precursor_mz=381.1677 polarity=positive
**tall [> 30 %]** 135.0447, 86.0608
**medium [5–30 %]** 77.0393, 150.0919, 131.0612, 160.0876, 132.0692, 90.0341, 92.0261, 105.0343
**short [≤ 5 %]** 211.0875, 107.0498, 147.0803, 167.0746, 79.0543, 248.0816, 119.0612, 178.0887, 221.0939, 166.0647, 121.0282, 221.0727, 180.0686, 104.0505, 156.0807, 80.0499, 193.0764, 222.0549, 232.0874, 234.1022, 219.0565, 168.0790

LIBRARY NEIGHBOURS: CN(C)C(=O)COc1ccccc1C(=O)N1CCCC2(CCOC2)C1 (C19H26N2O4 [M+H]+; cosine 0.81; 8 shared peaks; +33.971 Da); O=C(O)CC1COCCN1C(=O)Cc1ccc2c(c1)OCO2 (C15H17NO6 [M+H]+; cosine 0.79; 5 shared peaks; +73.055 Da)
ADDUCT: [M+H]+
FORMULA: C19H20N6O3
SMILES: Cc1nnnn1-c1cccc(NC(=O)c2ccccc2OCC(=O)N(C)C)c1
INSTRUMENT: Bruker timsTOF Pro 2
COLLISION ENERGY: 60 eV
CCS: 199.3
